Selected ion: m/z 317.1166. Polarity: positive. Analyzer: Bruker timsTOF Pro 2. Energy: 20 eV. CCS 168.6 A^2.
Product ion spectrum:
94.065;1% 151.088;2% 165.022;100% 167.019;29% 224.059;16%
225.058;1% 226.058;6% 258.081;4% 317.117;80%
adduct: [M+H]+
neutral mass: 316.1091
formula: C16H17ClN4O
fragments: 224.059 C10H11ClN3O+, 165.022 C8H6ClN2+
smiles: c1(CN(CCO)Cc2cccnc2)cn2cc(Cl)ccc2n1
